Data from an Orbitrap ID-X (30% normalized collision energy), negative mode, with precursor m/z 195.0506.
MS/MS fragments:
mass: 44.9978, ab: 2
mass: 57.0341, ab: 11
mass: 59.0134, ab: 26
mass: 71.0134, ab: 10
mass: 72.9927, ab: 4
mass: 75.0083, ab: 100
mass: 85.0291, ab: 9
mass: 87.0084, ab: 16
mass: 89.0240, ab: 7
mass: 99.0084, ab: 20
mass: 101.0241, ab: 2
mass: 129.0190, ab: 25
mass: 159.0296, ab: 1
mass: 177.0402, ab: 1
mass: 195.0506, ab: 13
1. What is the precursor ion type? [M-H]-
2. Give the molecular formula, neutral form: C6H12O7
3. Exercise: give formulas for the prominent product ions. 129.0190 C5H5O4-, 99.0084 C4H3O3-, 87.0084 C3H3O3-, 75.0083 C2H3O3-, 59.0134 C2H3O2-
4. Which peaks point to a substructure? 59.0134 = acetate or sugar cross-ring ion
5. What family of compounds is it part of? Carbohydrates and carbohydrate conjugates
6. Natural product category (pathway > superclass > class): Carbohydrates / Saccharides / Monosaccharides
7. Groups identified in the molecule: carboxylic acid; alcohol
8. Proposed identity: gluconic acid
9. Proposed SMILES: O=C(O)C(O)C(O)C(O)C(O)CO
10. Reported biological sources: Escherichia coli, Arabidopsis thaliana and others
